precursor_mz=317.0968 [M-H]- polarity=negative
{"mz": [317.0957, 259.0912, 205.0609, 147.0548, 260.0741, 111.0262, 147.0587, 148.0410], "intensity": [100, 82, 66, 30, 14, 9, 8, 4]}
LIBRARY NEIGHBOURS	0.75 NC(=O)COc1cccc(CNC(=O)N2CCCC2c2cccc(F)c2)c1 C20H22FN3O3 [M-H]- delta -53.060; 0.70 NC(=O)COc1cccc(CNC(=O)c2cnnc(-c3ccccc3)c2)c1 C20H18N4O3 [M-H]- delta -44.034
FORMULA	C16H18N2O3S
FRAGMENTS	260.0741 C14H14NO2S-; 259.0912 C14H15N2OS-; 205.0609 C10H9N2O3-; 148.0410 C8H6NO2-; 111.0262 C6H7S-
SMILES	CC(C(=O)NCc1cccc(OCC(N)=O)c1)c1cccs1
INSTRUMENT	Bruker timsTOF Pro 2
COLLISION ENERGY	20 eV
CCS	170.6
